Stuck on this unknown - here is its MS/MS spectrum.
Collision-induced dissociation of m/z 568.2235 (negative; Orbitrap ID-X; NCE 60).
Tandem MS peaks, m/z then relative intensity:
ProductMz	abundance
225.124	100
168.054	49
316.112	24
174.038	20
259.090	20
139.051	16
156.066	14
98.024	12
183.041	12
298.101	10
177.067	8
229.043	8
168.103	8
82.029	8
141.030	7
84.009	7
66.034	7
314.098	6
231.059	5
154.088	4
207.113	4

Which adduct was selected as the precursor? [M+HCOO]-. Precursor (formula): C28H34N5O6S-. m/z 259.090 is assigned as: C14H15N2OS-. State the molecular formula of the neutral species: C27H33N5O4S. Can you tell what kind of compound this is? Carboxylic acids and derivatives / Amino acids, peptides, and analogues. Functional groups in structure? amide; alcohol; nitrile; benzene ring; pyrrolidine; thiazole. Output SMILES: Cc1ncsc1-c1ccc(CNC(=O)C2CC(O)CN2C(=O)C(NC(=O)C2(C#N)CC2)C(C)(C)C)cc1.
